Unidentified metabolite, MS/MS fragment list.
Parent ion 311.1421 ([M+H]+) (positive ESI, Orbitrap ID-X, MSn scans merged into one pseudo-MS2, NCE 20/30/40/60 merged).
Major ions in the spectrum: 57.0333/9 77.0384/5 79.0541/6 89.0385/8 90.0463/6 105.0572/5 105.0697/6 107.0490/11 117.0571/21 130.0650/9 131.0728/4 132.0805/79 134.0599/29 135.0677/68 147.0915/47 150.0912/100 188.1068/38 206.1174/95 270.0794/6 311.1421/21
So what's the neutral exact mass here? 310.1351
Any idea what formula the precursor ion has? C15H23N2O3S+
Which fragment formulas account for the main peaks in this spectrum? 188.1068 C12H14NO+, 132.0805 C9H10N+, 130.0650 C9H8N+, 105.0697 C8H9+, 90.0463 C7H6+, 89.0385 C7H5+, 77.0384 C6H5+, 57.0333 C3H5O+
Any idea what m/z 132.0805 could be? C9H10N+
How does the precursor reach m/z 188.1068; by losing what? C3H9NO2S
Which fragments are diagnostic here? 77.0384 = phenyl
What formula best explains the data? C15H22N2O3S
RDBE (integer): 6
What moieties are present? amide; sulfonamide; benzene ring
Can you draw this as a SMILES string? CCCNS(=O)(=O)c1cc2c(cc1C)CCN2C(=O)CC
Any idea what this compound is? 5-METHYL-1-PROPANOYL-N-PROPYL-2,3-DIHYDRO-1H-INDOLE-6-SULFONAMIDE
